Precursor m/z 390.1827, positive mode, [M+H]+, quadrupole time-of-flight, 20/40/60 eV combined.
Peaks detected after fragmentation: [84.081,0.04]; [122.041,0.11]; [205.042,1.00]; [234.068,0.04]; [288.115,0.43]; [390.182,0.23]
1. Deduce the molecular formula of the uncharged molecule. C20H24FN3O4
2. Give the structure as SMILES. O=C(c1nn(-c2ccccc2F)cc1O)N1CCC(OCC2CCCO2)CC1
3. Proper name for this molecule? 1-(2-fluorophenyl)-3-{4-[(oxolan-2-yl)methoxy]piperidine-1-carbonyl}-1H-pyrazol-4-ol
